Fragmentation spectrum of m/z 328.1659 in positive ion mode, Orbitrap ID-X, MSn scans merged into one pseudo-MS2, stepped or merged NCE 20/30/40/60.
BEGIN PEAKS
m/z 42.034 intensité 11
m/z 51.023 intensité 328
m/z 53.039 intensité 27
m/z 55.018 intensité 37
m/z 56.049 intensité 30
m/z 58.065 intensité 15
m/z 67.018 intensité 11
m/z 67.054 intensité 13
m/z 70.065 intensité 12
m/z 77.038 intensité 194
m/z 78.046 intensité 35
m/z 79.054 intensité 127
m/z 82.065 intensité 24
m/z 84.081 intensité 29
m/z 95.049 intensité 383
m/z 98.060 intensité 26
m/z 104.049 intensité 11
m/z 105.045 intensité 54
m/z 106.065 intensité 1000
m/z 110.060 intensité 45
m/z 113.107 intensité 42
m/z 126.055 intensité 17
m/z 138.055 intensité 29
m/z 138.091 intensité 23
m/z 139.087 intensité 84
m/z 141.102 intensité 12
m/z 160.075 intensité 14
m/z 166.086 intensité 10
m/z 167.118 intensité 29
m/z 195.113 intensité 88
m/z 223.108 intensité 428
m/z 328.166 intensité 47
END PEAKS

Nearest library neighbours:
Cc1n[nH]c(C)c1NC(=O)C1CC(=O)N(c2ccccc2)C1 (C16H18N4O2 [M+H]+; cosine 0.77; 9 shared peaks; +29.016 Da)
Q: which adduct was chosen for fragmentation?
[M+H]+
exact_mass_neutral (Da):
327.1583
State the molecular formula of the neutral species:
C18H21N3O3
Formula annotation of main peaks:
223.108 C11H15N2O3+, 195.113 C10H15N2O2+, 139.087 C7H11N2O+, 106.065 C7H8N+, 95.049 C6H7O+, 79.054 C6H7+, 77.038 C6H5+, 51.023 C4H3+
Anything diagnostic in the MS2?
77.038 = phenyl
Q: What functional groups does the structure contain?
amide, lactam, benzene ring, piperazine
Predicted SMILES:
O=C(C1CC(=O)N(c2ccccc2)C1)N1CCN(C2CC2)C(=O)C1
